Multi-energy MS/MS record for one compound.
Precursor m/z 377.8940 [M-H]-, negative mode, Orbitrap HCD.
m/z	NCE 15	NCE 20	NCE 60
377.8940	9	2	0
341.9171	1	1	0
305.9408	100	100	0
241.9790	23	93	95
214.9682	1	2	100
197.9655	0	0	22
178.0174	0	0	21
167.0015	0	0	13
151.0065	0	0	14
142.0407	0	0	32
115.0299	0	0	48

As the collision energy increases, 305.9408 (C8H5ClN3O4S2-) gives way to 214.9682 (C7H4ClN2O2S-) as the dominant ion.
FORMULA	C8H8Cl3N3O4S2
SMILES	NS(=O)(=O)c1cc2c(cc1Cl)NC(C(Cl)Cl)NS2(=O)=O
NAME	6-Chloro-3-(dichloromethyl)-3,4-dihydro-2H-1,2,4-benzothiadiazine-7-sulfonamide 1,1-dioxide
